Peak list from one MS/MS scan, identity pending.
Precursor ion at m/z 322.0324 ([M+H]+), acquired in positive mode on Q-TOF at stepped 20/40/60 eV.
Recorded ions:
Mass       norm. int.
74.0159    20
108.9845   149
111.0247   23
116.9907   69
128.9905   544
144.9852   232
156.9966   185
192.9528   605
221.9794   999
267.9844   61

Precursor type [M+H]+; M(neutral) = 322.0324 - 1.0073 = 321.0251 Da.
Searched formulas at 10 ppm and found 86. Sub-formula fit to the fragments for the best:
C8H14F2NO6PS +1.2 ppm, 100%
C11H11ClF2N3O2P +1.8 ppm, 100%
C12H13ClFNO4S +4.2 ppm, 100%
Explained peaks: C12H13ClFNO4S ties C8H14F2NO6PS. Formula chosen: C12H13ClFNO4S (+4.2 ppm, RDBE 6).
Product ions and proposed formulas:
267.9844 C8H8ClFNO4S+, loss of C4H6
221.9794 C7H6ClFNO2S+, loss of C5H8O2
192.9528 C6H3ClFO2S+, loss of C6H11NO2
128.9905 C6H3ClF+, loss of C6H11NO4S
Structure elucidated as C1(N(CC(=O)O)S(=O)(=O)c2ccc(F)cc2Cl)CCC1; its formula is C12H13ClFNO4S.
